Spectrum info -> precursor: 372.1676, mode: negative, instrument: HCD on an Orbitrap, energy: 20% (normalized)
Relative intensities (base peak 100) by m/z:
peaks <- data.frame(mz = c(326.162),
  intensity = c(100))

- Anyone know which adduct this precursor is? [M+HCOO]-
- What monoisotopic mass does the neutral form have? 327.1695
- What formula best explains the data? C17H21N5O2
- Which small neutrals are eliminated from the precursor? CH2O2 (formic acid from the adduct) to 326.162
- Substructures: amide; pyrazole; pyrimidine
- Structural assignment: Cn1nccc1C12CCC(C1)C2C(=O)NCCc1cnc(=O)[nH]c1
